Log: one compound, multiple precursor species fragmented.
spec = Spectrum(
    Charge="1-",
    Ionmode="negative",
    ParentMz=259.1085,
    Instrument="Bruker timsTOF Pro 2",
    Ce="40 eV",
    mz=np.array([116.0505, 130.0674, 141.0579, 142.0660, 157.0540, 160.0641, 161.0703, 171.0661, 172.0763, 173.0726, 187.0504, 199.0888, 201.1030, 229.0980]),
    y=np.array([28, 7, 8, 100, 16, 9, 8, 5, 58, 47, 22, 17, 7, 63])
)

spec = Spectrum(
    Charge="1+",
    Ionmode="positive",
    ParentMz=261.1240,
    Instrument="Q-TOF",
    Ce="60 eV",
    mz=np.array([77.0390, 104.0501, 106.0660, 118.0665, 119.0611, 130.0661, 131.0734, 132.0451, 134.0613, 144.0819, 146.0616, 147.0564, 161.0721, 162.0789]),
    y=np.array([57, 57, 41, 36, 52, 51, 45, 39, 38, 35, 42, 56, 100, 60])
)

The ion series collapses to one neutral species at 260.1158 from 259.1085 as [M-H]-; 260.1167 from 261.1240 as [M+H]+.
Composition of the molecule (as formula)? C14H16N2O3. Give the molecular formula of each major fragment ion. from the [M+H]+ precursor, 162.0789 C9H10N2O+; 161.0721 C9H9N2O+; 147.0564 C8H7N2O+; 104.0501 C7H6N+; 77.0390 C6H5+. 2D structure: CN1Cc2c(NC(=O)C3(C)COC3)cccc2C1=O.
